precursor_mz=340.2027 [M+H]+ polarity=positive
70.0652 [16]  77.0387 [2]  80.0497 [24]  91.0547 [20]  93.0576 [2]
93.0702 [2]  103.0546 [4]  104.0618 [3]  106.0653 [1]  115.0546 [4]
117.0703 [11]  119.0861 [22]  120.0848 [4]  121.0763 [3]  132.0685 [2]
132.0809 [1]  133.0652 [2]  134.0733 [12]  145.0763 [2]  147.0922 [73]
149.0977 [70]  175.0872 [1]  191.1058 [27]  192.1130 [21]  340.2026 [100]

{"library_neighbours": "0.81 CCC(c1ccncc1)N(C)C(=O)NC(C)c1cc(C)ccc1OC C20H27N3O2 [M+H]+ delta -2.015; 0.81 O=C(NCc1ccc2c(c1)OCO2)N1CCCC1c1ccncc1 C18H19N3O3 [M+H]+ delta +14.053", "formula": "C20H25N3O2", "precursor_ion": "C20H26N3O2+", "smiles": "COc1ccc(C)cc1C(C)NC(=O)N1CCCC1c1ccncc1", "instrument": "Bruker timsTOF Pro 2", "collision_energy": "stepped 20/40/60 eV", "ccs": "185.3"}
